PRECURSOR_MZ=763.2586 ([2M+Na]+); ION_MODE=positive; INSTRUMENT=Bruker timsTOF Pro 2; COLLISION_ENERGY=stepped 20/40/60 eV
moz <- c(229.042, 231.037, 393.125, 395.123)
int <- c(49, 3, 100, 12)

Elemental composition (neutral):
C20H22N2O3S
